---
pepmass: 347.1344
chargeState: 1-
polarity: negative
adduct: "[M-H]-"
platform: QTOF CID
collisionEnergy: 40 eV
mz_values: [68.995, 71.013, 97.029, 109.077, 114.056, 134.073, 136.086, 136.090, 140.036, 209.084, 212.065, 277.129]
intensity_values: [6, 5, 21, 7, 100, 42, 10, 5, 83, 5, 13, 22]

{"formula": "C14H19F3N4O3", "smiles": "Cc1nn(C)c(C)c1C(NC(=O)NC1CC(C(=O)O)C1)C(F)(F)F"}
